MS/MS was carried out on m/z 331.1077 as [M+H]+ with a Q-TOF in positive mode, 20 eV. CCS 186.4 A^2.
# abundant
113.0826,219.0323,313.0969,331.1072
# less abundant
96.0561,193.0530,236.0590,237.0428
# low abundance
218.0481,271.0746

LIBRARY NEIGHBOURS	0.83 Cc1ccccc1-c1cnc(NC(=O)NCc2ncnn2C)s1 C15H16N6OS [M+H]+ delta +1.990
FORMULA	C15H15ClN6O
FRAGMENTS	313.0969 C15H14ClN6+, 219.0323 C11H8ClN2O+, 193.0530 C10H10ClN2+, 113.0826 C4H9N4+, 96.0561 C4H6N3+
NAME	2-(3-chlorophenyl)-5-methyl-N-[2-(4H-1,2,4-triazol-3-yl)ethyl]-1H-imidazole-4-carboxamide
SMILES	c1cc(Cl)cc(-c2nc(C(=O)NCCc3nnc[nH]3)c(C)[nH]2)c1
